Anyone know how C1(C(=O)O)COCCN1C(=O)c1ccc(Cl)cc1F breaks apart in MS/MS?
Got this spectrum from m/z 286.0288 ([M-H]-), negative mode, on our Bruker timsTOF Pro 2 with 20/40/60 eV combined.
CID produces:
mz_array = { 286.0285,222.0322,192.0215,178.0060,172.9809,128.9914,108.9847 };
intensity_array = { 4,12,25,14,36,100,33 };
ion = ["C12H10ClFNO4-","C11H9ClNO2-","C10H7ClNO-","C9H5ClNO-","","C6H3ClF-","C6H2Cl-"]
